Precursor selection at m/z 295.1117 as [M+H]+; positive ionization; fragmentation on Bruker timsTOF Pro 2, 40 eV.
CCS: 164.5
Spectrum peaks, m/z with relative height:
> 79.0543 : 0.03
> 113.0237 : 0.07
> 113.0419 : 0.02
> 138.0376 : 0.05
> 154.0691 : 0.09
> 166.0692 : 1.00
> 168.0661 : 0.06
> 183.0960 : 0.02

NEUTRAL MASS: 294.1038
PRECURSOR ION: C14H19N2O3S+
FRAGMENTS: 166.0692 C9H12NS+; 154.0691 C8H12NS+; 138.0376 C7H8NS+; 113.0237 C5H5O3+
FORMULA: C14H18N2O3S
RDBE: 7
GROUPS: carboxylic acid, amide, thiazole
SMILES: O=C(O)C1CC1C(=O)NCCc1nc2c(s1)CCCC2
